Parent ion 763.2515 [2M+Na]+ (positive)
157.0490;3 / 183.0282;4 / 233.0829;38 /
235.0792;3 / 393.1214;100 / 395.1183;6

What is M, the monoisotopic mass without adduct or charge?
370.1309
Write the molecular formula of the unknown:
C18H19ClN6O
Any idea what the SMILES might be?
O=C(Nc1nc2ccccn2n1)NC1CCCN(c2ccccc2Cl)C1
MS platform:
Bruker timsTOF Pro 2
Energy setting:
20/40/60 eV combined
CCS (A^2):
283.0
